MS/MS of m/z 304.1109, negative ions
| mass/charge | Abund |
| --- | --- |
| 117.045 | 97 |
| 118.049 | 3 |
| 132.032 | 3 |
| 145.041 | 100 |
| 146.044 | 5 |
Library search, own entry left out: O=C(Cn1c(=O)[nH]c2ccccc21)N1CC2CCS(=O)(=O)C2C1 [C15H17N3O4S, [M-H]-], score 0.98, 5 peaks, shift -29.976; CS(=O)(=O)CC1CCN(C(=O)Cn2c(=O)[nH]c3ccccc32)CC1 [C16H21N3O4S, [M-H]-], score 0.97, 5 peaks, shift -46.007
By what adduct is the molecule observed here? [M-H]-
What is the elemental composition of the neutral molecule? C15H19N3O2S
Propose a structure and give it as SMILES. CSC1CCN(C(=O)Cn2c(=O)[nH]c3ccccc32)CC1
MS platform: Bruker timsTOF Pro 2
CE: 60 eV
CCS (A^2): 164.8
